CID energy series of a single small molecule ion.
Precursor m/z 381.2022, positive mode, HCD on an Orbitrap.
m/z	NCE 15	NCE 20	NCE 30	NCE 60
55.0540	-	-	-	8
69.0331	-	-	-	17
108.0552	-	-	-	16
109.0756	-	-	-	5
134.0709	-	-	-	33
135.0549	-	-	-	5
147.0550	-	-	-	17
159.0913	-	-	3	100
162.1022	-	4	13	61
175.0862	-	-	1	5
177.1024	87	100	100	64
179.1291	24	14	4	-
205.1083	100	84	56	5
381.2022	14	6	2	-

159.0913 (C10H11N2+) becomes the base peak at high energy, while 205.1083 (C10H13N4O+) holds that role at low energy.
State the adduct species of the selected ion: [M+H]+. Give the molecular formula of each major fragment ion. 205.1083 C10H13N4O+, 179.1291 C9H15N4+, 177.1024 C10H13N2O+, 162.1022 C9H12N3+, 159.0913 C10H11N2+, 147.0550 C8H7N2O+, 134.0709 C7H8N3+, 108.0552 C5H6N3+. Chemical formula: C20H24N6O2. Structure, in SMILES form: C1(NC(=O)Nc2ccccc2N2CCCC2=O)CCCN(c2ncccn2)C1.
